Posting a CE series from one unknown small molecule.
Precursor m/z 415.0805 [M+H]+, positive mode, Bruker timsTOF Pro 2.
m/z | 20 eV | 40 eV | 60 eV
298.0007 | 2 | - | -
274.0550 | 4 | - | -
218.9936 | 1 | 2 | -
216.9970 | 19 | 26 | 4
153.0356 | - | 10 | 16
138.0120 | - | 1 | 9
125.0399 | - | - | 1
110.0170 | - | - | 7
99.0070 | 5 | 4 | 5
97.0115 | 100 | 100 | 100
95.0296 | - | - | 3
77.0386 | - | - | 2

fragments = 216.9970 C8H6FO4S+; 153.0356 C8H6FO2+
formula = C17H19FN2O5S2
smiles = CCN(CC(=O)NCc1cccs1)S(=O)(=O)c1cccc(F)c1C(=O)OC
